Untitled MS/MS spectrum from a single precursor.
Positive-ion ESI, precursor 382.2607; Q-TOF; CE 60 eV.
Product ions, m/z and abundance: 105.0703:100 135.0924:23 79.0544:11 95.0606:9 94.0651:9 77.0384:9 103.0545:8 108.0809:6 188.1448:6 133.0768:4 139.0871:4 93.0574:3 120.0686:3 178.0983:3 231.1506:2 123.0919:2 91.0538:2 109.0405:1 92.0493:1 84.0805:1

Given [M+H]+, one obtains M = 382.2607 - 1.0073 = 381.2534 Da.
Exam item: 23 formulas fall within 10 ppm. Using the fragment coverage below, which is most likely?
C22H31N5O +1.5 ppm, 100%
C19H32FN5O2 -1.5 ppm, 100%
C20H36N3O2P -2.9 ppm, 100%
C21H36ClN3O -3.3 ppm, 99%
C19H35N5OS -7.4 ppm, 100%
Tie-break: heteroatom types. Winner C22H31N5O (+1.5 ppm, RDBE 10); runner-up C19H32FN5O2 needs more element kinds.
Observed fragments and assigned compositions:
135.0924 C8H11N2+, loss of C14H21N3O
105.0703 C8H9+, loss of C14H23N5O
103.0545 C8H7+, loss of C14H25N5O
95.0606 C5H7N2+, loss of C17H25N3O
94.0651 C6H8N+, loss of C16H24N4O
79.0544 C6H7+, loss of C16H25N5O
77.0384 C6H5+, loss of C16H27N5O; phenyl
These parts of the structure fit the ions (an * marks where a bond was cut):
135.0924 *CCC(C*)c1cnn(C)c1
105.0703 *CCc1ccccc1
103.0545 *CCc1ccccc1
95.0606 *C(*)c1cnn(C)c1
Solution: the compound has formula C22H31N5O and SMILES Cn1cc(C2CCN(C(=O)NC3CCN(CCc4ccccc4)CC3)C2)cn1.
